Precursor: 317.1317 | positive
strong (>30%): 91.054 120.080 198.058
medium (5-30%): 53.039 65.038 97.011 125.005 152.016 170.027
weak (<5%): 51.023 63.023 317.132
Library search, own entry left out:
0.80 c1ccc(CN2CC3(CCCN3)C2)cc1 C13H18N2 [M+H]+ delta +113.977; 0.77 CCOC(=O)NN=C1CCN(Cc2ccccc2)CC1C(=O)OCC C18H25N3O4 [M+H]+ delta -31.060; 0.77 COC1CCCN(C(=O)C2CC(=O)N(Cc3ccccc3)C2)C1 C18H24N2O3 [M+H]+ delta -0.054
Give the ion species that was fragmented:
[M+H]+
Identify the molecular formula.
C17H20N2O2S
Annotated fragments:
198.058 C9H12NO2S+; 170.027 C7H8NO2S+; 152.016 C7H6NOS+; 120.080 C8H10N+; 91.054 C7H7+
Identify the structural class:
Organoheterocyclic compounds > Thienopyridines
Candidate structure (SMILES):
CCOC(=O)c1c(N)sc2c1CCN(Cc1ccccc1)C2
Proposed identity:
Tinoridine
Which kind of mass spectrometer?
Orbitrap ID-X, MSn scans merged into one pseudo-MS2
Collision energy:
NCE 15/20/30/40/60 merged
